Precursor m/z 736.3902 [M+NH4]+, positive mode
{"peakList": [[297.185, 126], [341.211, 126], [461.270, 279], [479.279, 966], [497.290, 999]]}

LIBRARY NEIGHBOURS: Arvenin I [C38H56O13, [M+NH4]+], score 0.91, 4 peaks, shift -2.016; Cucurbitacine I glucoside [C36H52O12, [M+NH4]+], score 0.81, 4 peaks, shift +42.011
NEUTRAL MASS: 718.3564
FORMULA: C38H54O13
INSTRUMENT: Orbitrap ID-X
COLLISION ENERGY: NCE 20
